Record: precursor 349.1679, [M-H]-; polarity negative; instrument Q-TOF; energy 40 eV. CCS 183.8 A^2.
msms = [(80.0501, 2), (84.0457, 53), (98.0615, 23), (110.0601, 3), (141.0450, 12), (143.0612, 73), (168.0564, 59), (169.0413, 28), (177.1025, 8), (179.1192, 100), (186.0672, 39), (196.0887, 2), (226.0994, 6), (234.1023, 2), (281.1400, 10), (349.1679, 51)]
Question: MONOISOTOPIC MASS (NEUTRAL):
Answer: 350.1743
Question: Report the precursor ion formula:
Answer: C20H21N4O2-
Question: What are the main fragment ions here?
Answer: 186.0672 C10H8N3O-, 179.1192 C10H15N2O-, 169.0413 C10H5N2O-, 168.0564 C10H6N3-, 143.0612 C9H7N2-, 141.0450 C9H5N2-, 98.0615 C5H8NO-, 84.0457 C4H6NO-
Question: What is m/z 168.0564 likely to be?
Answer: C10H6N3-
Question: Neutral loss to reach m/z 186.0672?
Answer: C10H13NO
Question: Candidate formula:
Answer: C20H22N4O2
Question: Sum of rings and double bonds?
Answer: 12
Question: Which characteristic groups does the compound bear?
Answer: amide; benzene ring; piperazine; pyrrolidine; imidazole
Question: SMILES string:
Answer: O=C(C1CC1)N1CC2CCC(C1)N2C(=O)c1ccccc1-c1ncc[nH]1
